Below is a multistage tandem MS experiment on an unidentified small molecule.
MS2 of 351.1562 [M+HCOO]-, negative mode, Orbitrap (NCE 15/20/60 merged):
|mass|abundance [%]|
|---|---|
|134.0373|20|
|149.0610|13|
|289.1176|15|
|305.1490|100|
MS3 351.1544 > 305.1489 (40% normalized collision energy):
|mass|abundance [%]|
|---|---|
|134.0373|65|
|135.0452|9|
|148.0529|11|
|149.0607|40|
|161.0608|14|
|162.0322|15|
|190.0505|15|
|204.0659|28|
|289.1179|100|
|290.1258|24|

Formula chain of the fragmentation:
C17H23N2O6- -(CH2O2)-> C16H21N2O4-
1. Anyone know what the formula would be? C16H22N2O4
2. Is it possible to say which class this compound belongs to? Cinnamic acids and derivatives / Hydroxycinnamic acids and derivatives
3. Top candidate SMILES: COc1cc(C=CC(=O)NCCCCNC(C)=O)ccc1O
